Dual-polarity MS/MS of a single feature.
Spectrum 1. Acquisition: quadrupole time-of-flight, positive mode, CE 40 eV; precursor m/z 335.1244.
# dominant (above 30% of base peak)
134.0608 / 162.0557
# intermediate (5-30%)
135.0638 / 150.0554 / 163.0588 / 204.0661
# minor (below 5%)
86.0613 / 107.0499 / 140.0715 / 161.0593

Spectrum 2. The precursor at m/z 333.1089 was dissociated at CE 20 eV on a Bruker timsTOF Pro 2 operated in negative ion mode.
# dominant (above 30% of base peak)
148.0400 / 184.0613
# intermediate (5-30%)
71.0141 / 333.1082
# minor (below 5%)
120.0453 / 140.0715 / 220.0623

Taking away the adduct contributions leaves 334.1171 from 335.1244 as [M+H]+; 334.1162 from 333.1089 as [M-H]-.
{"formula": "C16H18N2O6", "fragments": "from the [M-H]- precursor, 184.0613 C8H10NO4-; 148.0400 C8H6NO2-; 120.0453 C7H6NO-; 71.0141 C3H3O2-", "smiles": "O=C(O)C1COCCN1C(=O)CCN1C(=O)COc2ccccc21"}
